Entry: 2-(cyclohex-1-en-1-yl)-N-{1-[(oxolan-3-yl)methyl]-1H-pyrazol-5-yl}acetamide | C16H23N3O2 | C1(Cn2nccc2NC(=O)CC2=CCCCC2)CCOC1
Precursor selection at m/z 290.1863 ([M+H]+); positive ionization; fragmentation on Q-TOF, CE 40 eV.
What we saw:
s (>30%) | 194.093 168.114
m (5-30%) | 122.035 110.035 96.056 95.086
w (<5%) | 67.054 84.056 176.082
CCS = 170.7
